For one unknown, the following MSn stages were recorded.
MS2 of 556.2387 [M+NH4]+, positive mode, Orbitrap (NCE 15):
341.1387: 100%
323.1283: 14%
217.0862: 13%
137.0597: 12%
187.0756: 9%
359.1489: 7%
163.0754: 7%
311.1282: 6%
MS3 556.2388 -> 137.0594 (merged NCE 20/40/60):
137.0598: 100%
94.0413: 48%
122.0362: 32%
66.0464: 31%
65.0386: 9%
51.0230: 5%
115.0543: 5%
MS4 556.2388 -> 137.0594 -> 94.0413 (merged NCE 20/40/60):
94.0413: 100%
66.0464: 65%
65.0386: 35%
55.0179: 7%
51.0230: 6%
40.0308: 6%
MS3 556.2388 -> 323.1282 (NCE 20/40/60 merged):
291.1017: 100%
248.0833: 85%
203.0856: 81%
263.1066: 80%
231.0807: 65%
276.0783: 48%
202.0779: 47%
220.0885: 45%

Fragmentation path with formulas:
C26H38NO12+ -(C18H29NO10)-> C8H9O2+ -(C2H3O)-> C6H6O+
C26H38NO12+ -(C6H19NO8)-> C20H19O4+
Formula	C26H34O12
Np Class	Shikimates and Phenylpropanoids; Lignans; Furanoid lignans
Smiles	OC1C(Oc2ccc(C3OCC(O)(Cc4ccc(O)c(OC)c4)C3CO)cc2OC)OC(CO)C(O)C1O
Name	Olivil 4'-O-beta-D-glucopyranoside
